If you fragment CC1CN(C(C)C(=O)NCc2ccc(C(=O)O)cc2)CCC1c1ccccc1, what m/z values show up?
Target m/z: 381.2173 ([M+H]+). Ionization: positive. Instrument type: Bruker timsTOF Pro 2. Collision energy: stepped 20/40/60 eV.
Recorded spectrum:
No.	Mass	Rel. Int.
1	91.0546	8
2	117.0701	9
3	145.1015	6
4	202.1595	100
5	381.2183	37
CCS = 196.9
